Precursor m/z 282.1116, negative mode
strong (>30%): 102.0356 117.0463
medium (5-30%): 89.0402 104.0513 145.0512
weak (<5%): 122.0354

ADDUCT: [M-H]-
FORMULA: C13H13N7O
PRECURSOR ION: C13H12N7O-
FRAGMENTS: 145.0512 C7H5N4-
SMILES: Cn1cc(NC(=O)Cn2nnc(-c3ccccc3)n2)cn1
INSTRUMENT: Bruker timsTOF Pro 2
COLLISION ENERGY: 40 eV
CCS: 173.2
